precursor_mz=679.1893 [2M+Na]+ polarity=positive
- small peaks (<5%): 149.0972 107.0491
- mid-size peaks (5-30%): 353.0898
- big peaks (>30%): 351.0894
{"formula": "C16H16N4O2S", "precursor_ion": "C32H32N8NaO4S2+", "rdbe": "11", "name": "N-[4-(furan-2-yl)butan-2-yl]-2-(pyrimidin-2-yl)-1,3-thiazole-4-carboxamide", "smiles": "s1cc(C(=O)NC(C)CCc2ccco2)nc1-c1ncccn1", "instrument": "Bruker timsTOF Pro 2", "collision_energy": "40 eV", "ccs": "254.0"}
